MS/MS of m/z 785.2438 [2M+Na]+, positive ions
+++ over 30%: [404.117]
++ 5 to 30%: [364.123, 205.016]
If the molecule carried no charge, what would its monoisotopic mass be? 381.1278. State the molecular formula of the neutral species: C18H24ClN3O2S. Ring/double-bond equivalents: 8. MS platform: Bruker timsTOF Pro 2. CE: 40 eV. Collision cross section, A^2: 290.5.
